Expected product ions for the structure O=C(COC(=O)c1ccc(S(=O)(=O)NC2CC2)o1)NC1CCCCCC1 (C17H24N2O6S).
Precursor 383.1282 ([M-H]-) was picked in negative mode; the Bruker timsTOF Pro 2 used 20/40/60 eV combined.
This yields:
81.0220, int 139 | 111.0092, int 82 | 122.0615, int 242 | 170.1186, int 123 | 186.0230, int 496 | 196.0981, int 300 | 230.0131, int 108 | 383.1284, int 1000
CCS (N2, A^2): 185.3
